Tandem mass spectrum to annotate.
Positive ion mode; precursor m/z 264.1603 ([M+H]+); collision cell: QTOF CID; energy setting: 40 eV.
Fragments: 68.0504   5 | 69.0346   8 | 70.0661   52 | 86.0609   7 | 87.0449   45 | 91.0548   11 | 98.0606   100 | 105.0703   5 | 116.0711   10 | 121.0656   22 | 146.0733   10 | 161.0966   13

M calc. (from [M+H]+): 264.1603 - 1.0073 = 263.1530 Da
10 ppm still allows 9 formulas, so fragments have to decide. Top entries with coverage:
C12H22FNO4 -1.0 ppm, 79%
C15H21NO3 +3.3 ppm, 100%
C9H22N5O2P +7.3 ppm, 87%
C8H18FN7O2 +9.2 ppm, 87%
Result: C15H21NO3 explains the most MS/MS signal at +3.3 ppm, RDBE 6.
Fragment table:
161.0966 C11H13O+, loss of C4H9NO2
146.0733 C10H10O+, loss of C5H12NO2
121.0656 C8H9O+, loss of C7H13NO2
116.0711 C5H10NO2+, loss of C10H12O
98.0606 C5H8NO+, loss of C10H14O2
91.0548 C7H7+, loss of C8H15NO3; benzyl/tropylium
87.0449 C4H7O2+, loss of C11H15NO
70.0661 C4H8N+, loss of C11H14O3; pyrrolinium (proline/pyrrolidine immonium)
69.0346 C4H5O+, loss of C11H17NO2
Confirmed: COc1ccc(C2CCN(CCCC(=O)O)C2)cc1 (C15H21NO3).
